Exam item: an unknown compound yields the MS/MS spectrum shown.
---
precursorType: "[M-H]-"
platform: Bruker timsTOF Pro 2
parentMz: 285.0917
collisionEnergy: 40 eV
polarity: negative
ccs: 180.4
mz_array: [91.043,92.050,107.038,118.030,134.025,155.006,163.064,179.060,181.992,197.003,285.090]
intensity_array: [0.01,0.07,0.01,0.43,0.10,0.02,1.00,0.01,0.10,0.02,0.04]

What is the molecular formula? C12H18N2O4S. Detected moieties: amide, methoxy, sulfonamide, benzene ring. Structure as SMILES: COCC(=O)Nc1ccc(S(=O)(=O)NC(C)C)cc1.
